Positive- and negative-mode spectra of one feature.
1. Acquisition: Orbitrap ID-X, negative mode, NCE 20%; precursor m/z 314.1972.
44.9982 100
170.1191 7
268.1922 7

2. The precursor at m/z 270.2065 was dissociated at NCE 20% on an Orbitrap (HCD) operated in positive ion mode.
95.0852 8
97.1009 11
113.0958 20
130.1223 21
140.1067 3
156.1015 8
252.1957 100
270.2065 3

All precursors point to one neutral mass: 269.1990 from 314.1972 as [M+HCOO]-, 269.1992 from 270.2065 as [M+H]+.
Molecular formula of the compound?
C15H27NO3
Major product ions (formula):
from the [M+HCOO]- precursor, 268.1922 C15H26NO3-, 170.1191 C9H16NO2-
Structure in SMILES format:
CC(NC(=O)CC1(O)CCCCC1)C1CCOCC1
